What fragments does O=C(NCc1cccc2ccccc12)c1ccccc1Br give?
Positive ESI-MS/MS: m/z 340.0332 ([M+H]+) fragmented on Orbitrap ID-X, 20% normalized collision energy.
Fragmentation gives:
strong (>30%): 141.070 182.944
medium (5-30%): 211.971
